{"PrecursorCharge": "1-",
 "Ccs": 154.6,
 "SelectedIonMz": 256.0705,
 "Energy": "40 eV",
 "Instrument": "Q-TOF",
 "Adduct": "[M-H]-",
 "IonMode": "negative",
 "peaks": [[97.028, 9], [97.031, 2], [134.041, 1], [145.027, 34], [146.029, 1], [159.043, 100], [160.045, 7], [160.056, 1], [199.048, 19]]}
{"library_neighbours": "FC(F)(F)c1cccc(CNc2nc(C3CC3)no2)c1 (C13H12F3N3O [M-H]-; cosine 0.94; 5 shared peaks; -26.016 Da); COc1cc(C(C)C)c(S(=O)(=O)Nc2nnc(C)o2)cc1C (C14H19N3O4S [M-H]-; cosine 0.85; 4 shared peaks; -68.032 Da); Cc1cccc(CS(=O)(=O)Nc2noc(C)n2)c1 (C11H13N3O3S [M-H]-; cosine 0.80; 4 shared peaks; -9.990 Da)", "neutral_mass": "257.0776", "candidate_formulas": "C7H16ClN3O5 (-0.3 ppm), C11H10F3N3O (+0.7 ppm), C8H17ClFN3OS (+5.0 ppm), C8H19NO4S2 (+8.7 ppm), C13H11N3O3 (-8.8 ppm); 22 CHNOPSFCl formulas within 10 ppm", "formula": "C11H10F3N3O", "groups": "benzene ring, trifluoromethyl", "smiles": "Cc1noc(NCc2cccc(C(F)(F)F)c2)n1"}
